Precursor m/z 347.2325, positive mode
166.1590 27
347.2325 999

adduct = [M+H]+
candidate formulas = C20H30N2O3 (-1.2 ppm), C15H31ClN6O (+1.3 ppm), C15H30F4N2O2 (+2.5 ppm), C13H27FN8O2 (+3.2 ppm), C20H33ClF2 (+3.9 ppm); 10 CHNOPSFCl formulas within 5 ppm
formula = C20H30N2O3
smiles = COc1cc(OC)cc(C(=O)NCC2CCN(C3CCCC3)CC2)c1
instrument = Orbitrap ID-X
collision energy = NCE 20
